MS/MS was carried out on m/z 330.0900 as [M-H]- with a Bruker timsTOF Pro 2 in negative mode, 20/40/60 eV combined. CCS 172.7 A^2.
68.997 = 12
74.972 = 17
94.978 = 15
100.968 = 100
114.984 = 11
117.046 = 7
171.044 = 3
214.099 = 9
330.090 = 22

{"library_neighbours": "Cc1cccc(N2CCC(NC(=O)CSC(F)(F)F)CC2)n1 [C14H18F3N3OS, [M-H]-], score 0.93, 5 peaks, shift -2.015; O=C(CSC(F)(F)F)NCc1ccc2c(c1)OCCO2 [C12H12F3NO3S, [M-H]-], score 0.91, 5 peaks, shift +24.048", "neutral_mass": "331.0966", "formula": "C14H16F3N3OS", "fragments": "214.099 C12H12N3O-; 117.046 C7H5N2-; 114.984 C2H2F3S-; 100.968 CF3S-; 94.978 C2HF2S-; 74.972 C2FS-; 68.997 CF3-", "smiles": "CC(C)n1c(CNC(=O)CSC(F)(F)F)nc2ccccc21"}
